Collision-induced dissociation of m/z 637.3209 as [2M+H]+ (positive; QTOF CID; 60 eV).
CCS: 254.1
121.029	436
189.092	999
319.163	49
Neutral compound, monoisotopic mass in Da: 318.1580. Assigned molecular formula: C17H22N2O4. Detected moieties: amide; alcohol; benzene ring; pyrrolidine. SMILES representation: NC(=O)C1(O)CCN(C(=O)c2cccc(OC3CCCC3)c2)C1.
